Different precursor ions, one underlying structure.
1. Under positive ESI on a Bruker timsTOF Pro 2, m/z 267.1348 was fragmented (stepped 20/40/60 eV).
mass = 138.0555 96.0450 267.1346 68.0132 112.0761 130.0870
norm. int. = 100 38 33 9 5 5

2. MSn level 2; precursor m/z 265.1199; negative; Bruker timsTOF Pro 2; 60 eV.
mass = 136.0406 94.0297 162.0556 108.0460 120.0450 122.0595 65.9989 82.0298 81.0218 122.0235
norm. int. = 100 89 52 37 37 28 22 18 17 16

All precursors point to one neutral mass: 266.1275 from 267.1348 as [M+H]+; 266.1272 from 265.1199 as [M-H]-.
formula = C13H18N2O4
fragments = from the [M-H]- precursor, 162.0556 C9H8NO2-; 136.0406 C7H6NO2-; 120.0450 C7H6NO-; 108.0460 C6H6NO-; 94.0297 C5H4NO-
smiles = CCc1noc(C)c1C(=O)N1CCC(C(=O)O)CC1
name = 1-(3-ethyl-5-methyl-1,2-oxazole-4-carbonyl)piperidine-4-carboxylic acid
